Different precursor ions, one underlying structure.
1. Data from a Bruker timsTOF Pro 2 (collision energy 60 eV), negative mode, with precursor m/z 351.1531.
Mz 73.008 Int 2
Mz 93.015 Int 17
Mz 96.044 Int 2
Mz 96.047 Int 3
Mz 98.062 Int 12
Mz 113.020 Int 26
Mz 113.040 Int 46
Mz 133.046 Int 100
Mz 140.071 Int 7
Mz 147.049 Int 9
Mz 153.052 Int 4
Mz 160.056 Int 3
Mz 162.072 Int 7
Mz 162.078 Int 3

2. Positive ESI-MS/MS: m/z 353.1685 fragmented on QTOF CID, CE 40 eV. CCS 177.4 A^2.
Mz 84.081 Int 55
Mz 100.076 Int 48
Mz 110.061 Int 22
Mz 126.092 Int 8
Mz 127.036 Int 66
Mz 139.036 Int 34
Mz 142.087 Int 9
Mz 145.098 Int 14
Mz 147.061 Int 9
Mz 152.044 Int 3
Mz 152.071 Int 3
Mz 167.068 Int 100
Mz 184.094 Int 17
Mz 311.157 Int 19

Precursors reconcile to 352.1604 from 351.1531 as [M-H]-; 352.1612 from 353.1685 as [M+H]+.
FORMULA: C18H22F2N2O3
FRAGMENTS: from the [M-H]- precursor, 133.046 C9H6F-, 113.040 C9H5-, 113.020 C6H3F2-, 98.062 C5H8NO-, 93.015 C6H2F-
SMILES: CC(=O)N1CCCC(O)(C(=O)NCC2(c3ccc(F)cc3F)CC2)C1
